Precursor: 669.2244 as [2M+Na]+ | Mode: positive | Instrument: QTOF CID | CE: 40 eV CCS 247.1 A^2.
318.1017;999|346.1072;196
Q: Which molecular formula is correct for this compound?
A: C17H14FN5O
Q: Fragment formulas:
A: 346.1072 C17H14FN5NaO+
Q: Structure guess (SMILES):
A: O=C(Cn1nnc(-c2cccc(F)c2)n1)N1CCc2ccccc21
